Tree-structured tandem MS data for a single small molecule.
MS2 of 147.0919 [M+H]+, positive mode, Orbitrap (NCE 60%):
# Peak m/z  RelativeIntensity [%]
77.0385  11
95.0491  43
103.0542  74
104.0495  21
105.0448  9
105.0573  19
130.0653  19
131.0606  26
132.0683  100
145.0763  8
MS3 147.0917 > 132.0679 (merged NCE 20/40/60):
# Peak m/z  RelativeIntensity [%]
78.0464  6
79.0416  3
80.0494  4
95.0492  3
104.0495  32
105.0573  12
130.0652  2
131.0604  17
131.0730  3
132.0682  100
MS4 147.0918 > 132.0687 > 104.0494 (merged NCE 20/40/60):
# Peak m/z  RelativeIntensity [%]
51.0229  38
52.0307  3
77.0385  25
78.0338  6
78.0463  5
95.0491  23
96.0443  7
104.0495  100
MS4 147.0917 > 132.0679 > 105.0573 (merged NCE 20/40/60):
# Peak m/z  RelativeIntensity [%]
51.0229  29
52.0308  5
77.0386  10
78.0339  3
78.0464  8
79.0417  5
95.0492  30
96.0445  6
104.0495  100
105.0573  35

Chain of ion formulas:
C9H11N2+ -(CH3)-> C8H8N2+ -(CH2N)-> C7H6N+
C9H11N2+ -(CH3)-> C8H8N2+ -(CHN)-> C7H7N+
formula	C9H10N2
name	5-Amino-2-methylindole
smiles	Cc1cc2cc(N)ccc2[nH]1
